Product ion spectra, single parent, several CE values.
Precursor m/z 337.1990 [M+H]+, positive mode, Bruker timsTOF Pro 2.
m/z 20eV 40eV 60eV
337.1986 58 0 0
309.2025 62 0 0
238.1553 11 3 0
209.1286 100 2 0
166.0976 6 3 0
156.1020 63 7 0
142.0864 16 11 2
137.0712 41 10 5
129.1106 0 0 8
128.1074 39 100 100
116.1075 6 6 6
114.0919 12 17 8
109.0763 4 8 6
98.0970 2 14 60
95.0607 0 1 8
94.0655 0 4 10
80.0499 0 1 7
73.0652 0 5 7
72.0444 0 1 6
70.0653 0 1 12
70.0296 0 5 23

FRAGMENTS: 309.2025 C14H25N6O2+, 156.1020 C8H14NO2+, 142.0864 C7H12NO2+, 128.1074 C7H14NO+, 114.0919 C6H12NO+, 98.0970 C6H12N+, 70.0653 C4H8N+, 70.0296 C3H4NO+
FORMULA: C15H24N6O3
SMILES: CC1(C)CN(C(=O)Cn2cc(CN3CCNC(=O)C3)nn2)CCO1
